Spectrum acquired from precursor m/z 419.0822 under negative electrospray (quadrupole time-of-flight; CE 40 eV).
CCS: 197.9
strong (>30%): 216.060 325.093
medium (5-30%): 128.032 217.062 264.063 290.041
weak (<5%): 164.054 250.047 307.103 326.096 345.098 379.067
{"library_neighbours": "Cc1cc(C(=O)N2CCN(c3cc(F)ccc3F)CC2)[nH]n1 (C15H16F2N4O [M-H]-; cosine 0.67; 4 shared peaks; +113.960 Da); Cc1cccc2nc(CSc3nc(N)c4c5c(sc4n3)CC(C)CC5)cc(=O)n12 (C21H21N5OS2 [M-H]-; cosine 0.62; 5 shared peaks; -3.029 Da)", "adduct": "[M-H]-", "candidate_formulas": "C21H16N4O4S (+0.6 ppm), C19H18F2N4OS2 (+1.1 ppm), C22H17N2O5P (+4.7 ppm), C14H17FN4O10 (-8.1 ppm); 268 CHNOPSFCl formulas within 10 ppm", "formula": "C19H18F2N4OS2", "smiles": "Nc1nc(SCC(=O)Nc2c(F)cccc2F)nc2sc3c(c12)CCCCC3"}
